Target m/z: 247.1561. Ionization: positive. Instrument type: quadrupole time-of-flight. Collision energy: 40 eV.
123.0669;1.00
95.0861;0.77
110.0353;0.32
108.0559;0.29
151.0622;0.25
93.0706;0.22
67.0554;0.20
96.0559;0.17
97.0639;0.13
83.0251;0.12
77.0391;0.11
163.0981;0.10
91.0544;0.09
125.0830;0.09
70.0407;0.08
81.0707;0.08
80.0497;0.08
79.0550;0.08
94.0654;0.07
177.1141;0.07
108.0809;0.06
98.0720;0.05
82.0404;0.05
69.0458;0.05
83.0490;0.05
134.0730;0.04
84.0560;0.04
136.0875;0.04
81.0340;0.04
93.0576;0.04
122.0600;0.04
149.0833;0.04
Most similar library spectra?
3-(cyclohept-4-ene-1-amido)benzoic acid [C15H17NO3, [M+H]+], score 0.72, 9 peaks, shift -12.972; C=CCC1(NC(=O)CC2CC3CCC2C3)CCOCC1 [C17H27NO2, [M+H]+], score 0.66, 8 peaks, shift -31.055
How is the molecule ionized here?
[M+H]+
Formula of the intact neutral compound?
C13H18N4O
Parent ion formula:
C13H19N4O+
Note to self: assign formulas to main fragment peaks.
151.0622 C6H7N4O+; 123.0669 C5H7N4+; 108.0559 C5H6N3+; 95.0861 C7H11+; 93.0706 C7H9+
Structure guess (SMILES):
O=C(C(C1CC1)C1CC1)N1CCn2ncnc2C1
